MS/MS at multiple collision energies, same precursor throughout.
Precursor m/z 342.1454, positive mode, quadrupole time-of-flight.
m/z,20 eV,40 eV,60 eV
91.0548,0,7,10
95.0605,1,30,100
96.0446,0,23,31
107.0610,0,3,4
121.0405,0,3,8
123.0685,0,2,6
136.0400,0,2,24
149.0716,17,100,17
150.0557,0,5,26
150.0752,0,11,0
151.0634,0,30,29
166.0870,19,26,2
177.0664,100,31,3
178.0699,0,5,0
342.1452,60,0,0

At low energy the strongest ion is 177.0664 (C9H9N2O2+), but at high energy 95.0605 (C5H7N2+) outgrows it.
ADDUCT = [M+H]+
FORMULA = C18H19N3O4
SMILES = COc1ccc(N2CC(C(=O)Nc3ccncc3)CC2=O)c(OC)c1
NAME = 1-(2,4-dimethoxyphenyl)-5-oxo-N-(pyridin-4-yl)pyrrolidine-3-carboxamide
